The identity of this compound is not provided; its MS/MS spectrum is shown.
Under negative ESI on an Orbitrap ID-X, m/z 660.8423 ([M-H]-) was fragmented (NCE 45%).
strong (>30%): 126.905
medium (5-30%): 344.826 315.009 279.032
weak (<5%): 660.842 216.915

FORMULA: C22H14Cl2I2N2O2
NAME: Closantel
SMILES: Cc1cc(C(C#N)c2ccc(Cl)cc2)c(Cl)cc1NC(=O)c1cc(I)cc(I)c1O
